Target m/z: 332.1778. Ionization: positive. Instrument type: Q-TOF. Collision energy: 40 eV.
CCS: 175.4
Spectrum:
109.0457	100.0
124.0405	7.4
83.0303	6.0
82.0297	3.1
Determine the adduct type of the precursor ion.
[M+H]+
Deduce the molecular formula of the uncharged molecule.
C18H22FN3O2
What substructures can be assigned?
amide, tertiary amine, benzene ring, aryl fluoride
Inferred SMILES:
Cc1noc(C)c1C(=O)N1CCCN(Cc2ccc(F)cc2)CC1
